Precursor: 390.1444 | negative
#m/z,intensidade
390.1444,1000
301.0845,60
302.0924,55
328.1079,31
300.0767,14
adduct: [M-H]-
formula: C22H21N3O4
rdbe: 14
class: Benzodiazines
smiles: C#Cc1cccc(Nc2ncnc3cc4c(cc23)OCCOCCOCCO4)c1
name: Icotinib
instrument: Orbitrap ID-X
collision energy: NCE 20
